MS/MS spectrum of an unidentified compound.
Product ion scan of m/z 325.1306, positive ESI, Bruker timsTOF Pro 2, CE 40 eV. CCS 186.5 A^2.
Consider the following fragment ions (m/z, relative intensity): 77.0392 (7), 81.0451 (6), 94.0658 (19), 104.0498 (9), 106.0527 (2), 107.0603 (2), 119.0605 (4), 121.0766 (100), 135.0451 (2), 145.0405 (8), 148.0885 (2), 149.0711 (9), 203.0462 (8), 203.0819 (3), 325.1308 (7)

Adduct [M+H]+ -> M = 325.1306 - 1.0073 = 324.1233 Da
Mass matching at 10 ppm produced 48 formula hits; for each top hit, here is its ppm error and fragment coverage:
C14H17FN4O4 -0.2 ppm, 99%
C10H16N10OS +1.2 ppm, 99%
C17H16N4O3 +3.3 ppm, 99%
Coverage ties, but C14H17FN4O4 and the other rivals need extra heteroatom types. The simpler C17H16N4O3 is right (+3.3 ppm; RDBE 12).
With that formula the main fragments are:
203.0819 C11H11N2O2+, loss of C6H6N2O
203.0462 C10H7N2O3+, loss of C7H10N2
145.0405 C8H5N2O+, loss of C9H12N2O2
121.0766 C7H9N2+, loss of C10H8N2O3
119.0605 C7H7N2+, loss of C10H10N2O3
104.0498 C7H6N+, loss of C10H11N3O3
94.0658 C6H8N+, loss of C11H9N3O3
81.0451 C4H5N2+, loss of C13H12N2O3
77.0392 C6H5+, loss of C11H12N4O3; phenyl
Substructures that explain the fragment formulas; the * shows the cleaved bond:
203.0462 *c1nc(-c2ccc(C(=O)OC)cc2)no1
145.0405 *c1ccc(-c2noc(*)n2)cc1
121.0766 *C1CCn2cncc2C1
119.0605 *C1CCn2cncc2C1
We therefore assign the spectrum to COC(=O)c1ccc(-c2noc(C3CCn4cncc4C3)n2)cc1, a compound of formula C17H16N4O3.
